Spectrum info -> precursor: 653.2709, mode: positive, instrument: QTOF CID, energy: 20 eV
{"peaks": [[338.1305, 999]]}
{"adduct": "[2M+Na]+", "neutral_mass": "315.1405", "formula": "C17H21N3OS", "fragments": "338.1305 C17H21N3NaOS+"}
